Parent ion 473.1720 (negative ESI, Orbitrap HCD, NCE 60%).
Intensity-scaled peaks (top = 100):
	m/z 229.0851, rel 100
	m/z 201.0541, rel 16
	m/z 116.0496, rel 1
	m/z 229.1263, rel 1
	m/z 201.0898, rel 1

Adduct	[M-H]-
Formula	C27H26N2O6
Class	Carboxylic acids and derivatives
Name	EiM07-17269
Smiles	Cc1cc(OCC(=O)NC(Cc2c[nH]c3ccccc23)C(=O)O)c2c3c(c(=O)oc2c1)CCCC3
